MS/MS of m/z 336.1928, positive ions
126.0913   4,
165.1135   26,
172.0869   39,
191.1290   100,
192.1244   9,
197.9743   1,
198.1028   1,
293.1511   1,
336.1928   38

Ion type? [M+H]+. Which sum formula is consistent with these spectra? C18H21N7. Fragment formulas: 192.1244 C9H14N5+; 191.1290 C10H15N4+; 172.0869 C10H10N3+; 165.1135 C8H13N4+. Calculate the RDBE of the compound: 12. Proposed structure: CN(C)c1cc(N2CCN(c3ncnc4ccccc34)CC2)ncn1. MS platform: Orbitrap ID-X. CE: NCE 30.
